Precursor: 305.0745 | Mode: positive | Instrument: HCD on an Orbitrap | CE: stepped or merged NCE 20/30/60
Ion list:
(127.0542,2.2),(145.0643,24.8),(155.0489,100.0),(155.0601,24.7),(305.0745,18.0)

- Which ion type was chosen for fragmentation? [M+H]+
- Suggest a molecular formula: C18H12N2OS
- Present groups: amide, benzene ring, thiazole
- What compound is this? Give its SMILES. O=C(Nc1nc2ccccc2s1)c1ccc2ccccc2c1
